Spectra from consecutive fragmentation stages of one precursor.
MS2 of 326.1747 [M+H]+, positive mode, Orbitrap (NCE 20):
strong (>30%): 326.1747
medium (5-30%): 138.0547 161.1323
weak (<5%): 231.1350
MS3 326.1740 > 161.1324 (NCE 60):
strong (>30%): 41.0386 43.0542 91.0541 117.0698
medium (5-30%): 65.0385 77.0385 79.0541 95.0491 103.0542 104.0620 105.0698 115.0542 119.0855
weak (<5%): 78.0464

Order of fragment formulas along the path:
C20H24NO3+ -(C8H7NO3)-> C12H17+
FORMULA: C20H23NO3
SMILES: CC(C)Cc1ccc(C(C)C(=O)Nc2ccc3c(c2)OCO3)cc1
